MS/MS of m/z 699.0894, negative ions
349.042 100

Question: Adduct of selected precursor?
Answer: [2M-H]-
Question: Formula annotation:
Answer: C16H15ClN2O3S
Question: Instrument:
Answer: Bruker timsTOF Pro 2
Question: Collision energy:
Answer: 20 eV
Question: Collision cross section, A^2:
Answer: 237.4
